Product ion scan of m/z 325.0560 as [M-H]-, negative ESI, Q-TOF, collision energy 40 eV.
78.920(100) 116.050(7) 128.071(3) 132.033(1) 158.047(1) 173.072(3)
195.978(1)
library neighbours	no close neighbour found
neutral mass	326.0630
formula	C14H19BrN2O2
fragments	173.072 C10H9N2O-; 116.050 C8H6N-; 78.920 Br-
smiles	c1(Br)cnc(C2CC2)c(C(=O)NCC(O)C(C)C)c1
